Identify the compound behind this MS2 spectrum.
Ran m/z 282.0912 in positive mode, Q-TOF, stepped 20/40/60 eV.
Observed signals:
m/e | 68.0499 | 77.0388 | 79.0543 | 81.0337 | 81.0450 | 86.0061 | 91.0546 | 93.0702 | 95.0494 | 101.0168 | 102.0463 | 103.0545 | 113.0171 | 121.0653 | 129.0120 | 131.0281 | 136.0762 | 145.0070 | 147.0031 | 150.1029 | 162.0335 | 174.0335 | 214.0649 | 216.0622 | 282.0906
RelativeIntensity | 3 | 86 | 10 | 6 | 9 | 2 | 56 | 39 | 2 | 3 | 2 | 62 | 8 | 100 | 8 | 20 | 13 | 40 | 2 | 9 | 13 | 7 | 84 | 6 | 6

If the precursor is [M+H]+, then M = 282.0912 - 1.0073 = 281.0839 Da.
32 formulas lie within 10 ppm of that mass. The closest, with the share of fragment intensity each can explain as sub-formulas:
C12H12F5NO +0.1 ppm, 90%
C12H15N3O3S +1.8 ppm, 99%
C9H16FN3O4S -2.2 ppm, 89%
C8H14F2N5O2P -5.0 ppm, 97%
C9H13F2N3O5 +5.7 ppm, 89%
The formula C12H15N3O3S best accounts for the observed fragments, at +1.8 ppm and RDBE 7.
Observed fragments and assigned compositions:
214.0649 C8H12N3O2S+, loss of C4H4O
121.0653 C8H9O+, loss of C4H7N3O2S
103.0545 C8H7+, loss of C4H9N3O3S
91.0546 C7H7+, loss of C5H9N3O3S
77.0388 C6H5+, loss of C6H11N3O3S
Parts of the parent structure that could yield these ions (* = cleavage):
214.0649 *C1CCCN1S(=O)(=O)c1cn(C)cn1
121.0653 *CCCC(*)c1ccco1
The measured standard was 4-{[2-(furan-2-yl)pyrrolidin-1-yl]sulfonyl}-1-methyl-1H-imidazole (C12H15N3O3S), SMILES Cn1cnc(S(=O)(=O)N2CCCC2c2ccco2)c1.
